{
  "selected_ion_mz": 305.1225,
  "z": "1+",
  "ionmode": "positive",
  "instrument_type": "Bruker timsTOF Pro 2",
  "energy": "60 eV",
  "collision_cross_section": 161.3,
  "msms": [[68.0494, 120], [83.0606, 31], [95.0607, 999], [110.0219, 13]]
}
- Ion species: [M+H]+
- Monoisotopic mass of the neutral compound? 304.1147
- Candidate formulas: C8H21ClN4O6 (+0.9 ppm), C12H15F3N4O2 (+1.7 ppm), C10H20F3N2O3P (-3.7 ppm), C9H22ClFN4O2S (+5.3 ppm); 42 CHNOPSFCl formulas within 10 ppm
- Composition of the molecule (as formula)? C12H15F3N4O2
- Annotated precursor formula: C12H16F3N4O2+
- Label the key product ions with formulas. 95.0607 C5H7N2+; 83.0606 C4H7N2+; 68.0494 C4H6N+
- Putative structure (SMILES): Cn1cnc(CNC(=O)C2CC(=O)N(CC(F)(F)F)C2)c1
